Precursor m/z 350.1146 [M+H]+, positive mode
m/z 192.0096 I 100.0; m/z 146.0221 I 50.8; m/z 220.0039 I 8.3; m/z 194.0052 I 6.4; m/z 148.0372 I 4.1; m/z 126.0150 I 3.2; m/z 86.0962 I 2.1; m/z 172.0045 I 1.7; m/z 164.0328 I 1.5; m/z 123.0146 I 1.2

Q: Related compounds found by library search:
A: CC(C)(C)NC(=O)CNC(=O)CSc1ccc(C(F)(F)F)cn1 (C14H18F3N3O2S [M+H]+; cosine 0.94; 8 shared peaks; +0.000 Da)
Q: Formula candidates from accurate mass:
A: C14H18F3N3O2S (+0.4 ppm), C16H25ClFNS2 (-7.9 ppm), C11H22F3N3O2S2 (-9.3 ppm), C13H20ClN3O6 (+9.3 ppm), C9H16F5N7S (-10.0 ppm); 89 CHNOPSFCl formulas within 10 ppm
Q: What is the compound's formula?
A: C14H18F3N3O2S
Q: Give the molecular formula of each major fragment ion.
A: 220.0039 C8H5F3NOS+, 192.0096 C7H5F3NS+, 148.0372 C6H5F3N+, 146.0221 C6H3F3N+, 126.0150 C6H2F2N+
Q: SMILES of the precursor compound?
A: CC(C)(C)C(NC(=O)CSc1ccc(C(F)(F)F)cn1)C(N)=O
Q: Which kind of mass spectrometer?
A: Bruker timsTOF Pro 2
Q: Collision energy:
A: 60 eV
Q: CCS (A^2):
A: 180.3
